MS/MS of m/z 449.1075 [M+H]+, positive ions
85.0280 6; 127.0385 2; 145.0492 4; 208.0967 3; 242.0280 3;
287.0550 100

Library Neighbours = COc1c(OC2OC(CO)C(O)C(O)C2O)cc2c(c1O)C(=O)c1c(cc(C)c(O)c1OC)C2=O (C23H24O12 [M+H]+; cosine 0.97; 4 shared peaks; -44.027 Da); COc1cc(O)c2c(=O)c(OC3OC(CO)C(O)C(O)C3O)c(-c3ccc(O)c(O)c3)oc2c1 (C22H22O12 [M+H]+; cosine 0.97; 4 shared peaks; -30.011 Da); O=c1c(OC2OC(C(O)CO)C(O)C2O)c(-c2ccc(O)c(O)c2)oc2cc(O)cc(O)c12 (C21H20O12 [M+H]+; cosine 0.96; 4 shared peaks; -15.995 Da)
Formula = C21H20O11
Fragments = 287.0550 C15H11O6+; 145.0492 C6H9O4+; 85.0280 C4H5O2+
Np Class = Shikimates and Phenylpropanoids; Flavonoids; Flavonols
Groups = phenol; alcohol; glycoside; benzene ring
Smiles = c1(OC2OC(CO)C(O)C(O)C2O)c(-c2ccc(O)cc2)oc2cc(O)cc(O)c2c1=O
Name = Astragalin
Reported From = Camellia sinensis, Phaseolus vulgaris and others
Instrument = Orbitrap ID-X
Collision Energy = NCE 15
